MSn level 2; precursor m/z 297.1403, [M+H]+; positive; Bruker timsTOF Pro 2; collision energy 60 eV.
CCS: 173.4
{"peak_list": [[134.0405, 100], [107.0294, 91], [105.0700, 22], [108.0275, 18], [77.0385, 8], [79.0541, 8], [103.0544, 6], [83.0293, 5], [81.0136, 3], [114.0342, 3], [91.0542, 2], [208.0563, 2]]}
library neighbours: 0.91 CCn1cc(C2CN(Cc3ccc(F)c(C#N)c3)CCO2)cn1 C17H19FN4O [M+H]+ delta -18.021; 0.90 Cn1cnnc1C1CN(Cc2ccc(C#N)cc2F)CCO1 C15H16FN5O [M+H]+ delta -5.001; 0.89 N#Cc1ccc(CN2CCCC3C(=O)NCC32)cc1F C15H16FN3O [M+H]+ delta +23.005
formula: C18H17FN2O
fragments: 134.0405 C8H5FN+, 107.0294 C7H4F+, 105.0700 C8H9+, 103.0544 C8H7+, 79.0541 C6H7+, 77.0385 C6H5+
diagnostic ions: 91.0542 = benzyl/tropylium; 77.0385 = phenyl
smiles: Cc1ccc(CC(=O)N(C)Cc2cc(C#N)ccc2F)cc1
